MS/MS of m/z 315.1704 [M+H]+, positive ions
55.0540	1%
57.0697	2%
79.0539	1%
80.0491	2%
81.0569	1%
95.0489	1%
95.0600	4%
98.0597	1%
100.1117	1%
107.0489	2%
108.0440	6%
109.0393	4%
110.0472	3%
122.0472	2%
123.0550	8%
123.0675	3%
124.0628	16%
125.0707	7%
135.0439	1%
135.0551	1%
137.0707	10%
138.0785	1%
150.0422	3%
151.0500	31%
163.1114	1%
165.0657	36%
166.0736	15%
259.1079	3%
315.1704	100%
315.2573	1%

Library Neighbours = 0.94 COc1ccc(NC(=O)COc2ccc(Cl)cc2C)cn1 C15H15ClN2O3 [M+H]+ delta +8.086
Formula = C18H22N2O3
Fragments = 165.0657 C8H9N2O2+; 151.0500 C7H7N2O2+; 124.0628 C6H8N2O+
Smiles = COc1ccc(NC(=O)COc2ccc(C(C)(C)C)cc2)cn1
Instrument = Orbitrap ID-X
Collision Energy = merged NCE 20/45/60
